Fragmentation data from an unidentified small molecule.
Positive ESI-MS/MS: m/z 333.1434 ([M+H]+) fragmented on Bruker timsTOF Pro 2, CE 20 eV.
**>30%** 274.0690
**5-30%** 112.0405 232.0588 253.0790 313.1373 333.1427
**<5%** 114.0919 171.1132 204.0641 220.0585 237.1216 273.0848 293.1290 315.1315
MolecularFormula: C15H19F3N2O3. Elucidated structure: CC(C)NC(=O)CCNC(=O)COc1ccc(C(F)(F)F)cc1.
